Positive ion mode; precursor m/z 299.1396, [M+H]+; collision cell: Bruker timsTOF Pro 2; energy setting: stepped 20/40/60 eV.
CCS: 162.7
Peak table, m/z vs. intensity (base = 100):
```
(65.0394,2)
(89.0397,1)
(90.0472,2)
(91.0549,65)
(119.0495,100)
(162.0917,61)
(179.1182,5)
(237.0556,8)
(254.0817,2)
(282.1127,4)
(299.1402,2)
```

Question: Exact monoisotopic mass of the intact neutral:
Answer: 298.1317
Question: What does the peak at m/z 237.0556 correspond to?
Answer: C15H9O3+
Question: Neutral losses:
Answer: H3N (ammonia) to 282.1127
Question: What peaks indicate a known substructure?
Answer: 91.0549 = benzyl/tropylium
Question: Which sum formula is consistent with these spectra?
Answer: C17H18N2O3
Question: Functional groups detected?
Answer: amide, benzene ring
Question: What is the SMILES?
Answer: CN(C)C(=O)c1cccc(COc2ccccc2C(N)=O)c1
